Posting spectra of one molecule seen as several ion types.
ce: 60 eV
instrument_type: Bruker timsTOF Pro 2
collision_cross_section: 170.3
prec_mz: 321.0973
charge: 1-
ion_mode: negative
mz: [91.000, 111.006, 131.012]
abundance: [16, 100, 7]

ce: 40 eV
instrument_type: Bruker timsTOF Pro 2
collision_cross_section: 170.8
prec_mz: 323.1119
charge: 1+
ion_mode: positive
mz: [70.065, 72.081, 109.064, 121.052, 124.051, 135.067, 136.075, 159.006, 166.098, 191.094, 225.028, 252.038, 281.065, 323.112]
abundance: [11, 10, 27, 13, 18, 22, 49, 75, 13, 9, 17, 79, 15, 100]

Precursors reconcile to 322.1046 from 321.0973 as [M-H]-; 322.1046 from 323.1119 as [M+H]+.
FORMULA: C15H13F3N4O
FRAGMENTS: from the [M+H]+ precursor, 281.065 C12H8F3N4O+; 252.038 C11H5F3N3O+; 159.006 C7H2F3O+; 124.051 C5H6N3O+; 70.065 C4H8N+
SMILES: O=C(Nc1cncnc1N1CCCC1)c1cc(F)c(F)cc1F
